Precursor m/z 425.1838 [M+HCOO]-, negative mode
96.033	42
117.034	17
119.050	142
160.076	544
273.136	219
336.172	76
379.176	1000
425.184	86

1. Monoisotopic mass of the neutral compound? 380.1848
2. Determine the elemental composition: C21H24N4O3
3. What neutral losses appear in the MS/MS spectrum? CH2O2 (formic acid from the adduct) to 379.176
4. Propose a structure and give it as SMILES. CC(NC(=O)NCc1cccnc1N1CCOCC1)c1cc2ccccc2o1
5. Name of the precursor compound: 3-[1-(1-benzofuran-2-yl)ethyl]-1-{[2-(morpholin-4-yl)pyridin-3-yl]methyl}urea
6. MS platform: Bruker timsTOF Pro 2
7. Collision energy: stepped 20/40/60 eV
8. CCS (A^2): 209.7
